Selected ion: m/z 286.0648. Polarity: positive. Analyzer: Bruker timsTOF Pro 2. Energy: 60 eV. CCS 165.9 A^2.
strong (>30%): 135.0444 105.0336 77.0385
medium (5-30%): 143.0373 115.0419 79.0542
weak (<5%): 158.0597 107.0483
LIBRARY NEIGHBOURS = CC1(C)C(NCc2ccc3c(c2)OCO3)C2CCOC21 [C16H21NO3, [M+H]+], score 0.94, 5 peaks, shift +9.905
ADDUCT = [M+H]+
CANDIDATE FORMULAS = C14H11N3O2S (+1.1 ppm), C8H17Cl2N5S (-2.3 ppm), C11H13Cl2N5 (+9.6 ppm); 42 CHNOPSFCl formulas within 10 ppm
FORMULA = C14H11N3O2S
PRECURSOR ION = C14H12N3O2S+
FRAGMENTS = 135.0444 C8H7O2+, 105.0336 C7H5O+, 77.0385 C6H5+
GROUPS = benzene ring, thiophene, pyrimidine
NAME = N-[(1,3-dioxaindan-5-yl)methyl]thieno[3,2-d]pyrimidin-4-amine
SMILES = c1nc(NCc2ccc3c(c2)OCO3)c2sccc2n1
